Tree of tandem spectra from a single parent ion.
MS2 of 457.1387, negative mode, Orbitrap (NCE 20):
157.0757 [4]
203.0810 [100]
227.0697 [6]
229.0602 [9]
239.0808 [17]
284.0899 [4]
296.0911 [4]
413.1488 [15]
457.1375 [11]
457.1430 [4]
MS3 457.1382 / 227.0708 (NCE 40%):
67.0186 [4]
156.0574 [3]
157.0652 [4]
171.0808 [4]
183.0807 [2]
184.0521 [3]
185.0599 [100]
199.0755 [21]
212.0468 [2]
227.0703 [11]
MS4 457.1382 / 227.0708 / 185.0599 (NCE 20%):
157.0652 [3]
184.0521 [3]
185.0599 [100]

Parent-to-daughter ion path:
C26H21N2O6-, minus C12H10N2O3 gives C14H11O3-, minus C2H2O gives C12H9O2-
1. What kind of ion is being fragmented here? [M-H]-
2. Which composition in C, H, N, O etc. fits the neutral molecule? C26H22N2O6
3. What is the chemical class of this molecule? Coumarins and derivatives / Furanocoumarins
4. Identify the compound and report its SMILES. Cc1coc2cc3oc(=O)c(CC(=O)NC(Cc4c[nH]c5ccccc45)C(=O)O)c(C)c3cc12
5. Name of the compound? EiM07-29544
